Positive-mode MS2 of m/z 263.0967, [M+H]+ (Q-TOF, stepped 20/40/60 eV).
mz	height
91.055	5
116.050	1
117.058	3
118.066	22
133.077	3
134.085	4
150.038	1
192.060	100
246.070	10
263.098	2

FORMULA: C12H14N4OS
NAME: 3-{[5-(4-methylphenyl)-4H-1,2,4-triazol-3-yl]sulfanyl}propanamide
SMILES: Cc1ccc(-c2nnc(SCCC(N)=O)[nH]2)cc1
